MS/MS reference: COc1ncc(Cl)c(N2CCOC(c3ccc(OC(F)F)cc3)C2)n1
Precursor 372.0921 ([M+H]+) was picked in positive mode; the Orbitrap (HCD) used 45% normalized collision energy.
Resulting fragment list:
102.0106:6; 116.0262:7; 143.0008:20 <C5H4ClN2O+>; 144.0086:6;
145.0165:13 <C5H6ClN2O+>; 146.0117:9; 152.0819:11 <C7H10N3O+>; 159.0322:80;
160.0274:6 <C5H7ClN3O+>; 171.0197:7; 172.0275:22 <C6H7ClN3O+>; 186.0430:100 <C7H9ClN3O+>
